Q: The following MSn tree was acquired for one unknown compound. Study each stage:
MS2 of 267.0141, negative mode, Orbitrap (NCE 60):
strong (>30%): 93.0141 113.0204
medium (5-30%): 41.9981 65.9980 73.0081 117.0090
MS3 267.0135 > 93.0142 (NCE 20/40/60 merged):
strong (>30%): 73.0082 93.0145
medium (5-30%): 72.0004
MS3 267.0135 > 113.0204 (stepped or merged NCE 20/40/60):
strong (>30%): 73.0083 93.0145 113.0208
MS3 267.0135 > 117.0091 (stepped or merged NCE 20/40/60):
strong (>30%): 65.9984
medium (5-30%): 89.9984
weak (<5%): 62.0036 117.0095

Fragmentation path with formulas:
C12H6ClF2N2O- -(C6H4ClFN2O)-> C6H2F-
C12H6ClF2N2O- -(C6H3ClN2O)-> C6H3F2-
C12H6ClF2N2O- -(C6H5ClF2)-> C6HN2O-
ADDUCT	[M-H]-
FORMULA	C12H7ClF2N2O
SMILES	O=C(Nc1ccc(Cl)nc1)c1ccc(F)c(F)c1
